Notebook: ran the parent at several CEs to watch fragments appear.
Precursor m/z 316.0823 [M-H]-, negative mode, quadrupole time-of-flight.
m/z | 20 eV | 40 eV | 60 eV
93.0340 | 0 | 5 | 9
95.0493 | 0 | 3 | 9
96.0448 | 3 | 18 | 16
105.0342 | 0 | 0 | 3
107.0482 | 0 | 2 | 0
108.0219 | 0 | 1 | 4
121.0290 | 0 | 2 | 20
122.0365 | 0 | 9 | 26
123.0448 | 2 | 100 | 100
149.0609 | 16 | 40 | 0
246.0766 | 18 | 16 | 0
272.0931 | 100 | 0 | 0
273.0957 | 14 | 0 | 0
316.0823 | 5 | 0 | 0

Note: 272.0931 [C15H14NO4-] is the top peak at low CE, replaced by 123.0448 [C7H7O2-] once the energy is high.
1. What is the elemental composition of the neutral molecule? C16H15NO6
2. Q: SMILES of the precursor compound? O=C(Cc1ccc2c(c1)OCCO2)NCc1ccc(C(=O)O)o1
